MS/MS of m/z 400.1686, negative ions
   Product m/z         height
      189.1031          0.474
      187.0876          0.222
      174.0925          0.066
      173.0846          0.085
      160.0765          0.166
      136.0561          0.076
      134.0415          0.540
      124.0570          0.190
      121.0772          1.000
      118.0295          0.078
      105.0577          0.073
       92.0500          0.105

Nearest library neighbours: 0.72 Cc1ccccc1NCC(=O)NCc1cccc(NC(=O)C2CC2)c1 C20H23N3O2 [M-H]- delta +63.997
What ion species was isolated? [M+HCOO]-
Candidate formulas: C20H22FN3O2 (+2.2 ppm), C10H26N7O5P (-8.2 ppm), C10H26ClN9OS (+9.7 ppm); 48 CHNOPSFCl formulas within 10 ppm
Formula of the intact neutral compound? C20H22FN3O2
Give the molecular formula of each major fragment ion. 189.1031 C11H13N2O-, 134.0415 C8H5FN-, 121.0772 C7H9N2-
Structure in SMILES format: Cc1cc(F)ccc1NCC(=O)NCc1cccc(NC(=O)C2CC2)c1
MS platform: Bruker timsTOF Pro 2
CE: 60 eV
Collision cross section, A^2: 198.1
